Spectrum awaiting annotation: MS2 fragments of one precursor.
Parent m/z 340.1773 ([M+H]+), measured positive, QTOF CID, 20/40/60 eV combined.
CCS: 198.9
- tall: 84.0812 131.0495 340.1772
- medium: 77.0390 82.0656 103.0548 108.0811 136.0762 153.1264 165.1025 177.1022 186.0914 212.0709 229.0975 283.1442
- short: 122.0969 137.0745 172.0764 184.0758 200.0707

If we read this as [M+H]+, the neutral should be 340.1773 - 1.0073 = 339.1700 Da.
Of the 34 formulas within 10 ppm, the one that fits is C18H21N5O2 (+1.5 ppm, RDBE 11).
Annotated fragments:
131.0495 C9H7O+, loss of C9H15N5O
103.0548 C8H7+, loss of C10H15N5O2
84.0812 C5H10N+, loss of C13H12N4O2; tetrahydropyridinium (piperidine type)
82.0656 C5H8N+, loss of C13H14N4O2
77.0390 C6H5+, loss of C12H17N5O2; phenyl
Bond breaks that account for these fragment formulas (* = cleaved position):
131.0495 *Cc1cc2ccccc2o1
84.0812 *C1CCNCC1
82.0656 *C1CCNCC1
The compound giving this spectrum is N-[(1-benzofuran-2-yl)methyl]-5-methyl-1-(piperidin-4-yl)-1H-1,2,3-triazole-4-carboxamide, C18H21N5O2, SMILES Cc1c(C(=O)NCc2cc3ccccc3o2)nnn1C1CCNCC1.
